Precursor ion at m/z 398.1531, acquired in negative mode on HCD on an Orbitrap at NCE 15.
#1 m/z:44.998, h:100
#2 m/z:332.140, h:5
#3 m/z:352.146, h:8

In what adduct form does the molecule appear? [M+HCOO]-
Formulas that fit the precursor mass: C15H23F4N3S (0.0 ppm), C17H21F2N3O3 (-0.6 ppm), C18H25FNO3P (-2.0 ppm), C13H28N3O4PS (+3.1 ppm), C20H23N3OS (-3.6 ppm); 29 CHNOPSFCl formulas within 5 ppm
Write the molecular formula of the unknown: C17H21F2N3O3
Which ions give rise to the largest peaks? 352.146 C17H20F2N3O3-, 332.140 C17H19FN3O3-
Proposed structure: FC(F)COc1cccc(C(=O)N2CCCC(C(=O)NC3CC3)C2)n1
